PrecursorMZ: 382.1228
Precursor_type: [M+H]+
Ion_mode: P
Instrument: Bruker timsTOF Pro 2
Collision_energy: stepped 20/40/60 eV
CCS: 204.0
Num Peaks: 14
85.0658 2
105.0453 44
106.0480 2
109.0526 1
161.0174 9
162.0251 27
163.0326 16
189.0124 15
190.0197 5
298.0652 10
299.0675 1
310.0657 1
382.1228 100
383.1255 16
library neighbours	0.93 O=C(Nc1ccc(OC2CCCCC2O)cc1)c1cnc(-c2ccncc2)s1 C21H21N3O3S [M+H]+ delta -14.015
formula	C20H19N3O3S
rdbe	13
smiles	O=C(Nc1ccc(OCC2CCCO2)cc1)c1cnc(-c2ccncc2)s1
